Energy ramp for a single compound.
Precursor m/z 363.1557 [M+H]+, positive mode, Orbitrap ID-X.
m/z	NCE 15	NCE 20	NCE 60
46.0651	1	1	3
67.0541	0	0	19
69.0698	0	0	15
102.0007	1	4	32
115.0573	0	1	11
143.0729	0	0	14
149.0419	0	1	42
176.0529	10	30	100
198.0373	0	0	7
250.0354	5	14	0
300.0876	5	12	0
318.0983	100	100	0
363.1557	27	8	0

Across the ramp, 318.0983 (C17H20NOS2+) is the base peak at the low end and 176.0529 (C10H10NS+) at the high end.
Identify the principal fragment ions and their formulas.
318.0983 C17H20NOS2+, 300.0876 C17H18NS2+, 250.0354 C12H12NOS2+, 176.0529 C10H10NS+, 149.0419 C9H9S+, 115.0573 C6H11S+, 102.0007 C3H4NOS+, 69.0698 C5H9+
What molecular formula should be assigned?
C19H26N2OS2
Which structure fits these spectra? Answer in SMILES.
C(SC1CCCC1)C(=O)NCC(c1csc2ccccc12)N(C)C
